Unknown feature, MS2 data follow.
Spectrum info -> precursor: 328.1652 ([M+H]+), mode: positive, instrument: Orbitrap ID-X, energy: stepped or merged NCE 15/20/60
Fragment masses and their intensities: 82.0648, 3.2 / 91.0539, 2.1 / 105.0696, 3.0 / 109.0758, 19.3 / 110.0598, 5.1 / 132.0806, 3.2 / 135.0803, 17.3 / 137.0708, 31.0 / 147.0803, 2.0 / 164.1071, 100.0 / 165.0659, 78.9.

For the [M+H]+ case the neutral comes to 328.1652 - 1.0073 = 327.1579 Da.
There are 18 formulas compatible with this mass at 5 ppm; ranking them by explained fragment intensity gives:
C18H21N3O3 -1.1 ppm, 100%
C13H22ClN7O +1.5 ppm, 100%
C12H22N7O2P +2.0 ppm, 100%
C11H21N9OS -3.2 ppm, 100%
C11H18FN9O2 +3.6 ppm, 100%
Equal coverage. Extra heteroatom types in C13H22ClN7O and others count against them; C18H21N3O3 stands (-1.1 ppm, RDBE 10).
Explained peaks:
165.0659 C8H9N2O2+, loss of C10H13NO
164.1071 C10H14NO+, loss of C8H8N2O2
137.0708 C7H9N2O+, loss of C11H13NO2
135.0803 C9H11O+, loss of C9H11N3O2
109.0758 C6H9N2+, loss of C12H13NO3
Structure: COc1cccc2c1CCN(C(=O)Nc1c(C)ccn(C)c1=O)C2 (C18H21N3O3).
